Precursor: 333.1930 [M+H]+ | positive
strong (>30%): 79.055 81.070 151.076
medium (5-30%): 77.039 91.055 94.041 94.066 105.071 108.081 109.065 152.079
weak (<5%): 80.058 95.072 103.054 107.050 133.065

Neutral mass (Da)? 332.1848. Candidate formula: C17H24N4O3. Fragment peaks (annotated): 151.076 C9H11O2+; 109.065 C7H9O+; 105.071 C8H9+; 94.066 C6H8N+; 91.055 C7H7+; 81.070 C6H9+; 79.055 C6H7+; 77.039 C6H5+. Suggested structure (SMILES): COC1CN(C(=O)c2cc(C(C)C)oc2C)CC1c1cn(C)nn1. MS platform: Bruker timsTOF Pro 2. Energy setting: 60 eV. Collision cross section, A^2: 181.6.
